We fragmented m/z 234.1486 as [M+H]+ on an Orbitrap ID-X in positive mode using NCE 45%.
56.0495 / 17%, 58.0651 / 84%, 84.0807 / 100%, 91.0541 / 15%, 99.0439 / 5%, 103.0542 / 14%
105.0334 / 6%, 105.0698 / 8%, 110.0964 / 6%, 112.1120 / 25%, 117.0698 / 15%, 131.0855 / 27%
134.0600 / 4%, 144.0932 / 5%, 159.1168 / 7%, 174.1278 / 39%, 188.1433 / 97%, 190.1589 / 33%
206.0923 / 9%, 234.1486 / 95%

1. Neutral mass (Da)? 233.1416
2. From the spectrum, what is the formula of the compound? C14H19NO2
3. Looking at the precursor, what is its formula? C14H20NO2+
4. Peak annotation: 188.1433 C13H18N+, 84.0807 C5H10N+, 58.0651 C3H8N+
5. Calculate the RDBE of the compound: 6
6. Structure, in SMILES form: CCN1CCC(C(=O)O)(c2ccccc2)CC1
7. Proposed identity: 1-ethyl-4-phenylpiperidine-4-carboxylic acid
